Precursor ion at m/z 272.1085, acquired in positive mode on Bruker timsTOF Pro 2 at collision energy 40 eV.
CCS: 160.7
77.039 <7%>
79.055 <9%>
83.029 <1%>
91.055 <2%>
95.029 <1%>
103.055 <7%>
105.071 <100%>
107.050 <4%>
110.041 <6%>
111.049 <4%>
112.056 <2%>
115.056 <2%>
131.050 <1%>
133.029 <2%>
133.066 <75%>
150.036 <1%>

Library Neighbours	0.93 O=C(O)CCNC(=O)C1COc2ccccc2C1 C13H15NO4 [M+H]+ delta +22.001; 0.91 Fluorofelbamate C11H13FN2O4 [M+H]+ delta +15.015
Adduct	[M+H]+
Neutral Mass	271.1009
Candidate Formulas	C16H14FNO2 (+1.4 ppm), C13H15F2NO3 (-2.9 ppm), C8H18FN3O4S (+3.8 ppm), C9H11F2N7O (+7.0 ppm), C11H17N3O3S (+8.0 ppm); 24 CHNOPSFCl formulas within 10 ppm
Formula	C16H14FNO2
Fragments	111.049 C6H6FN+, 110.041 C6H5FN+, 79.055 C6H7+, 77.039 C6H5+
Smiles	O=C(Nc1ccc(F)cc1)C1CCOc2ccccc21
